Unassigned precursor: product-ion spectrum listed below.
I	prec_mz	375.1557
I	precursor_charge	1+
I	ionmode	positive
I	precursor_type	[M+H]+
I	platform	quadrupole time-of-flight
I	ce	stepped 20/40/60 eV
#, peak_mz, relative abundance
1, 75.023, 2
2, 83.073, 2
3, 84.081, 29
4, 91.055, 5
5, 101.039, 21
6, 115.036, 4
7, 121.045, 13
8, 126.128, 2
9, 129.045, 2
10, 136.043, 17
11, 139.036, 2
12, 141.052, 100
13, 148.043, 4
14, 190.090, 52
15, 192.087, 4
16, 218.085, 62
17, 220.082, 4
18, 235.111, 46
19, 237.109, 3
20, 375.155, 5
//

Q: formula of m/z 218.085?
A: C9H16NO3S+
Q: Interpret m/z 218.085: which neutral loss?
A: C8H9F2N
Q: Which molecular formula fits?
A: C17H24F2N2O3S
Q: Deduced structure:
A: CCCS(=O)(=O)N1CCCC(C(=O)NC(C)c2ccc(F)c(F)c2)C1
